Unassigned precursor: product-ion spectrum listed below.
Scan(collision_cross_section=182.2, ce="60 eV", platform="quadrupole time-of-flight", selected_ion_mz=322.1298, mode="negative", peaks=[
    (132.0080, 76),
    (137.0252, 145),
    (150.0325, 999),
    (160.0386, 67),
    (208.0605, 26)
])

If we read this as [M-H]-, the neutral should be 322.1298 + 1.0073 = 323.1371 Da.
Of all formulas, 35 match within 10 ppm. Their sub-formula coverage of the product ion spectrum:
C16H21NO6 +0.6 ppm, 100%
C17H17N5O2 -3.6 ppm, 100%
C10H22N5O5P +3.8 ppm, 100%
C12H17N7O4 +8.9 ppm, 100%
In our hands C16H21NO6 and C17H17N5O2 covered the product ions equally; we went with C16H21NO6 (+0.6 ppm, RDBE 7).
Fragment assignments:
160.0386 C9H6NO2-, loss of C7H14O4
150.0325 C8H6O3-, loss of C8H14NO3
137.0252 C7H5O3-, loss of C9H15NO3
132.0080 C7H2NO2-, loss of C9H18O4
Cleaved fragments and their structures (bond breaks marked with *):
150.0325 *Oc1cc(*)cc2c1OCCO2
Compound: 3-[(8-methoxy-2,3-dihydro-1,4-benzodioxin-6-yl)formamido]-3-methylpentanoic acid. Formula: C16H21NO6. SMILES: O=C(NC(C)(CC)CC(=O)O)c1cc(OC)c2c(c1)OCCO2.
